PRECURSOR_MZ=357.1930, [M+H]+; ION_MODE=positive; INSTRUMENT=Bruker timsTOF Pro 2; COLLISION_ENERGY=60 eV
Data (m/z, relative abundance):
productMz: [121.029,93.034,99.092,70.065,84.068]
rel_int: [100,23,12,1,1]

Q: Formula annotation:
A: C19H24N4O3
Q: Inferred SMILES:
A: O=C(c1ccc(O)cc1)N1CCN(Cc2nc(C3CCCC3)no2)CC1
